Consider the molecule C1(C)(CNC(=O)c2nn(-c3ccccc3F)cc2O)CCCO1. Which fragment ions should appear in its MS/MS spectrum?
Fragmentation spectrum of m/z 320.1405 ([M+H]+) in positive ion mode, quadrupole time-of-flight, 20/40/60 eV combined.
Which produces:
Product m/z	I(rel)
320.1409	259
222.0678	388
205.0418	1000
122.0410	221
99.0814	80
95.0300	66
